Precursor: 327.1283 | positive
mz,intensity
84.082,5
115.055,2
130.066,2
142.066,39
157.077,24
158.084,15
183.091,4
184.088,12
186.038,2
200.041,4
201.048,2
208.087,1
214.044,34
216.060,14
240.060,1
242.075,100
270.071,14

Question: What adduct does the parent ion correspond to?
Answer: [M+H]+
Question: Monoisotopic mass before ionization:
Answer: 326.1201
Question: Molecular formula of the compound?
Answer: C17H18N4OS
Question: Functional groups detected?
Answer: amide; thioether; benzene ring; pyridine
Question: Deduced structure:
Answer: Cc1cc2nnc(SC(C)C(=O)NC3CC3)n2c2ccccc12
Question: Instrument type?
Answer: Bruker timsTOF Pro 2
Question: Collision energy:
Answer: 40 eV
Question: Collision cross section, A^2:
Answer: 175.2
